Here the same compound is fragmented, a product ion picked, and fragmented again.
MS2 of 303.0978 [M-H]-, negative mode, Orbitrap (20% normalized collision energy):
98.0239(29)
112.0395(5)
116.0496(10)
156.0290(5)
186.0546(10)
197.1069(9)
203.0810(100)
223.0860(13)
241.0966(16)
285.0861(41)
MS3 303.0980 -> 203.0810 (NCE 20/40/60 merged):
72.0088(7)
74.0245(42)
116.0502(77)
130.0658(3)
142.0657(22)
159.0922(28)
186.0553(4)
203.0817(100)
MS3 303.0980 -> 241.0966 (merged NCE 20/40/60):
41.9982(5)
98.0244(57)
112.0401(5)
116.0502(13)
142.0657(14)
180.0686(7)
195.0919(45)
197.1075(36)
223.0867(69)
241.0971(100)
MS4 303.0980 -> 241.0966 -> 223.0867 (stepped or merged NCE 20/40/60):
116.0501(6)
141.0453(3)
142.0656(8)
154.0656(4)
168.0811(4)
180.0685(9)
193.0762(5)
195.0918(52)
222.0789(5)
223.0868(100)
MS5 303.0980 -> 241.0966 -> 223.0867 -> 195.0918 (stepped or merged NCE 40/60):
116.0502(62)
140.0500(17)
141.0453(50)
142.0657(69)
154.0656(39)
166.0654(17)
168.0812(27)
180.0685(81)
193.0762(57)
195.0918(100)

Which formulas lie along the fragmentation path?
C15H15N2O5- -(C4H4O3)-> C11H11N2O2-
C15H15N2O5- -(CH2O3)-> C14H13N2O2- -(H2O)-> C14H11N2O- -(CO)-> C13H11N2-
- Chemical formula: C15H16N2O5
- Class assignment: Organic acids and derivatives > Carboxylic acids and derivatives > Amino acids, peptides, and analogues
- Classify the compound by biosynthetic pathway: Amino acids and Peptides > Small peptides
- Structure, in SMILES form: O=C(O)CCC(=O)NC(Cc1c[nH]c2ccccc12)C(=O)O
- What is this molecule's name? N-(3-carboxypropanoyl)tryptophan
- Producer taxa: Glycine max
